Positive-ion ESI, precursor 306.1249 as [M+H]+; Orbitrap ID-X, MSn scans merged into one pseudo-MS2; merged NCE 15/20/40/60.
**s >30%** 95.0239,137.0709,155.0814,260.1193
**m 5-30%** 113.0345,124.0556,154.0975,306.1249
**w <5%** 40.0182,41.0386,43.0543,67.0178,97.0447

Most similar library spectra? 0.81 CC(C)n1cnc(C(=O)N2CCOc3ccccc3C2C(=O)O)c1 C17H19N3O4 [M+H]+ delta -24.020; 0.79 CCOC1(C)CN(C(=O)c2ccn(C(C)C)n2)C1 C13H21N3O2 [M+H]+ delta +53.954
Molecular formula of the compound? C15H16FN3O3
Top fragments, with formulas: 260.1193 C14H15FN3O+, 154.0975 C7H12N3O+, 137.0709 C7H9N2O+, 124.0556 C7H7FN+, 97.0447 C6H6F+, 95.0239 C4H3N2O+
Putative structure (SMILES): CC(C)n1ccc(C(=O)NC(C(=O)O)c2ccccc2F)n1
